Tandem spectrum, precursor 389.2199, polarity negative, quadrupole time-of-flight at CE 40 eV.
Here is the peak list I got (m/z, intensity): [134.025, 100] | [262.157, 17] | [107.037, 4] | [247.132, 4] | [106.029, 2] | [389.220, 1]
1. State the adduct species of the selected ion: [M-H]-
2. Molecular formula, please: C20H30N4O4
3. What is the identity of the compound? N-(4-methoxyphenyl)-2-{4-[2-(morpholin-4-yl)acetyl]piperazin-1-yl}propanamide
4. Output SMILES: COc1ccc(NC(=O)C(C)N2CCN(C(=O)CN3CCOCC3)CC2)cc1
